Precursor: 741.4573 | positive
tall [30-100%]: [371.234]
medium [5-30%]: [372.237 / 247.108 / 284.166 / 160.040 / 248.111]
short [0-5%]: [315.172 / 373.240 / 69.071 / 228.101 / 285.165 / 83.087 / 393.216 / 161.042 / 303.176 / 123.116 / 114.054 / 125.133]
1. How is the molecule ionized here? [2M+H]+
2. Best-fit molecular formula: C22H30N2O3
3. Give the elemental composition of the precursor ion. C44H61N4O6+
4. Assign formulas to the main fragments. 371.234 C22H31N2O3+; 315.172 C18H23N2O3+; 284.166 C18H22NO2+; 247.108 C13H15N2O3+; 160.040 C9H6NO2+
5. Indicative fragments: 69.071 = prenyl cation
6. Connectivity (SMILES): CC(C)=CC1C(C(=O)Nc2cccc(C(=O)N3CCOCC3)c2C)C1(C)C
7. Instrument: Bruker timsTOF Pro 2
8. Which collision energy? stepped 20/40/60 eV
9. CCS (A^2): 285.7
